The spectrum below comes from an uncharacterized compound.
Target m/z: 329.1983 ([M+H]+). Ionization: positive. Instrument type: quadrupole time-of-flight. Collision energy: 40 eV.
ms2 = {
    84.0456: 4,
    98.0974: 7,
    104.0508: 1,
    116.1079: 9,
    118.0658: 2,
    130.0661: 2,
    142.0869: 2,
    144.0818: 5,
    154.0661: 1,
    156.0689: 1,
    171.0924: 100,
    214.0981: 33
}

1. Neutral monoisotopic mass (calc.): 328.1899
2. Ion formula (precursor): C18H25N4O2+
3. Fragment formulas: 214.0981 C12H12N3O+, 171.0924 C11H11N2+, 116.1079 C6H14NO+, 98.0974 C6H12N+, 84.0456 C4H6NO+
4. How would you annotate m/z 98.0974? C6H12N+
5. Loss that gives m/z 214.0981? C6H13NO
6. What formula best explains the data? C18H24N4O2
7. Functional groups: urea; benzene ring; morpholine; pyrazole
8. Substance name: 2,6-dimethyl-N-[2-(1-phenyl-1H-pyrazol-3-yl)ethyl]morpholine-4-carboxamide
9. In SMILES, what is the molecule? n1(-c2ccccc2)ccc(CCNC(=O)N2CC(C)OC(C)C2)n1
